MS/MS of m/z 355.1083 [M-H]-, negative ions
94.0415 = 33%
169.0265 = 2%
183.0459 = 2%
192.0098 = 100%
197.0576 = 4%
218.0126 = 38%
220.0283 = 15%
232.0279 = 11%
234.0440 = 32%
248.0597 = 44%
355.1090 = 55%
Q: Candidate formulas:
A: C17H17ClN6O (+1.0 ppm), C20H21O4P (-6.1 ppm), C17H22ClFN2OS (+8.5 ppm), C11H24N4O5S2 (-9.1 ppm); 103 CHNOPSFCl formulas within 10 ppm
Q: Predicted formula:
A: C17H17ClN6O
Q: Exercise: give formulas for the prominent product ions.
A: 248.0597 C12H11ClN3O-, 234.0440 C11H9ClN3O-, 232.0279 C11H7ClN3O-, 220.0283 C10H7ClN3O-, 218.0126 C10H5ClN3O-, 94.0415 C4H4N3-
Q: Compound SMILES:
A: O=c1[nH]c(CN2CCN(c3cnccn3)CC2)nc2ccc(Cl)cc12
Q: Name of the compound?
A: 6-chloro-2-{[4-(pyrazin-2-yl)piperazin-1-yl]methyl}-3,4-dihydroquinazolin-4-one
Q: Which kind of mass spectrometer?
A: Bruker timsTOF Pro 2
Q: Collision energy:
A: 40 eV
Q: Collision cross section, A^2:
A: 189.1
